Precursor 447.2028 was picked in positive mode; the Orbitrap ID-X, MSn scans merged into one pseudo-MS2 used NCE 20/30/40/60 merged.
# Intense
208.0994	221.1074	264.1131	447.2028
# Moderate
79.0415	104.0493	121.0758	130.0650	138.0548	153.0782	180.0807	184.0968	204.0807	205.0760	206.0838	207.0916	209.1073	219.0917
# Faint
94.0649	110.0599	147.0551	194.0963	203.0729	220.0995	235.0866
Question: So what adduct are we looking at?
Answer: [M+H]+
Question: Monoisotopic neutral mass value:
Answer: 446.1954
Question: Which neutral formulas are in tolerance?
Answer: C24H34Cl2F2O (+0.1 ppm), C25H26N4O4 (+0.3 ppm), C14H28F2N6O8 (+4.2 ppm); 91 CHNOPSFCl formulas within 5 ppm
Question: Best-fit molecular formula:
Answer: C25H26N4O4
Question: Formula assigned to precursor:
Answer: C25H27N4O4+
Question: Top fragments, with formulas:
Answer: 264.1131 C16H14N3O+, 221.1074 C15H13N2+, 208.0994 C14H12N2+
Question: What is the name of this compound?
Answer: 1-[2-(1H-INDOL-3-YL)-2-(PYRIDIN-3-YL)ETHYL]-3-(3,4,5-TRIMETHOXYPHENYL)UREA
Question: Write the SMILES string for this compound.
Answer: COc1cc(NC(=O)NCC(c2cccnc2)c2c[nH]c3ccccc23)cc(OC)c1OC
